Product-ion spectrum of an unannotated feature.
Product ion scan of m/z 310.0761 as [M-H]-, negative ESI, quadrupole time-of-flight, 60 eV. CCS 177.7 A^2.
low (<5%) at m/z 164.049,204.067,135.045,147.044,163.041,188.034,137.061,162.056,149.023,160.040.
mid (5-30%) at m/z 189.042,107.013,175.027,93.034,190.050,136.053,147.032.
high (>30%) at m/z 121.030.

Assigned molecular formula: C14H17NO5S
Translate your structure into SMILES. OC(=O)C1(NC(=O)c2ccc(OC)c(OC)c2)CCSC1
